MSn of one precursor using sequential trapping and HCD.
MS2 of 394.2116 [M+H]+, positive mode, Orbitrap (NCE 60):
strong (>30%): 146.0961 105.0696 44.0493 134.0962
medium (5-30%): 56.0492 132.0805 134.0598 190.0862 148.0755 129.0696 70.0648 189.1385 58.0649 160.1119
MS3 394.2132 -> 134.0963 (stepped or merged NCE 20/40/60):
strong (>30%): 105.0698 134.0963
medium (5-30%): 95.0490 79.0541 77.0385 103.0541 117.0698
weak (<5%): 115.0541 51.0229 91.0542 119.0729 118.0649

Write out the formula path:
C23H28N3O3+ -(C14H16N2O3)-> C9H12N+
Question: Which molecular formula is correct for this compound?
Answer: C23H27N3O3
Question: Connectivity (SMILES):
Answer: O=C1NCCCN(CCC(=O)N2CCOc3ccccc32)C1Cc1ccccc1
Question: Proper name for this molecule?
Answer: 3-benzyl-4-[3-(3,4-dihydro-2H-1,4-benzoxazin-4-yl)-3-oxopropyl]-1,4-diazepan-2-one
